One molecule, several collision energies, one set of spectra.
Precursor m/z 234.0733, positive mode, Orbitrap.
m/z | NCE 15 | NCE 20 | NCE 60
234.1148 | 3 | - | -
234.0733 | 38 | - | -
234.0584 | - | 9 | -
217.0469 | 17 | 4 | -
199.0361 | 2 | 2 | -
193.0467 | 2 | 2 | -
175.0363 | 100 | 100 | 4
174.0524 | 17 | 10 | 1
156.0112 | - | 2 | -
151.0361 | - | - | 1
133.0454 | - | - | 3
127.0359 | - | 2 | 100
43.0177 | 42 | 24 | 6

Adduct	[M+H]+
Fragments	217.0469 C10H8F3O2+; 174.0524 C8H7F3N+; 127.0359 C7H5F2+; 43.0177 C2H3O+
Formula	C10H10F3NO2
Smiles	NC(CC(=O)O)c1ccc(C(F)(F)F)cc1
